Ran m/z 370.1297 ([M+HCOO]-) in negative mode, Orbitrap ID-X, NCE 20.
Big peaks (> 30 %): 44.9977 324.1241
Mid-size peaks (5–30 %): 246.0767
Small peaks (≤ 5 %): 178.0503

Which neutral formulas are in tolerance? C10H21FN5O4P (-0.1 ppm), C19H19NO4 (+0.3 ppm), C20H15N5 (-3.8 ppm); 22 CHNOPSFCl formulas within 5 ppm. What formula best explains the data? C19H19NO4. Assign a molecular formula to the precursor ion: C20H20NO6-. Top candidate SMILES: O=C(NCC(O)(c1ccccc1)C1CC1)c1ccc2c(c1)OCO2.
